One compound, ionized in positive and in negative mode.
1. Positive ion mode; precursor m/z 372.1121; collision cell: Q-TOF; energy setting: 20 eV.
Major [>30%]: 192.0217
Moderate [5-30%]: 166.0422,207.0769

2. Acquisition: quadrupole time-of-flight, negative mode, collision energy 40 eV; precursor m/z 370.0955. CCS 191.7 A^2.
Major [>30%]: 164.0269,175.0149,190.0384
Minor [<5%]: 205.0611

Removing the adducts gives 371.1048 from 372.1121 as [M+H]+; 371.1028 from 370.0955 as [M-H]-.
Proposed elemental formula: C19H18ClN3O3
Assign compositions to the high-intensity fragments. from the [M+H]+ precursor, 207.0769 C10H11N2O3+, 192.0217 C10H7ClNO+, 166.0422 C9H9ClN+
Elucidated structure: COc1ccc(NC(C)=O)cc1NC(=O)c1c(Cl)c2ccccc2n1C
